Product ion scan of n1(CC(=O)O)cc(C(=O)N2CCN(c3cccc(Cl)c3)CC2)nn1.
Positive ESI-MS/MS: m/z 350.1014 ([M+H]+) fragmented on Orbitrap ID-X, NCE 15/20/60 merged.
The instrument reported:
42.0340,4 = C2H4N+
55.0180,12 = C3H3O+
56.0496,13 = C3H6N+
70.0289,9 = C3H4NO+
80.0495,5 = C5H6N+
82.0289,98 = C4H4NO+
100.0391,10
119.0734,6 = C8H9N+
126.0183,11
128.0339,100
138.0111,16 = C7H5ClN+
140.0266,5 = C7H7ClN+
143.0736,6 = C10H9N+
154.0423,13 = C8H9ClN+
166.0422,7 = C9H9ClN+
195.0684,69 = C10H12ClN2+
197.0840,40 = C10H14ClN2+
221.0477,14 = C11H10ClN2O+
279.0537,5
350.1015,18 = C15H17ClN5O3+
